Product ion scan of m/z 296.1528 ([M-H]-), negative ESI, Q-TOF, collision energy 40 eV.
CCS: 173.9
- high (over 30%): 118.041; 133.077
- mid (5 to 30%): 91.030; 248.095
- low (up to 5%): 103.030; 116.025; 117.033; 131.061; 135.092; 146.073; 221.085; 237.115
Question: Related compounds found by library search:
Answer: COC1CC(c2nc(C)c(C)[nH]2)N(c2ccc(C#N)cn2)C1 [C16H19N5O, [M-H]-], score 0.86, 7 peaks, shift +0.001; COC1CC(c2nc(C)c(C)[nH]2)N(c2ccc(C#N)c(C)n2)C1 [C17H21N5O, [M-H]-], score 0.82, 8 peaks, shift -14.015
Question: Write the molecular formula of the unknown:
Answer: C16H19N5O
Question: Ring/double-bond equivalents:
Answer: 10
Question: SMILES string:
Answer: COC1CC(c2nc(C)c(C)[nH]2)N(c2ccc(C#N)nc2)C1
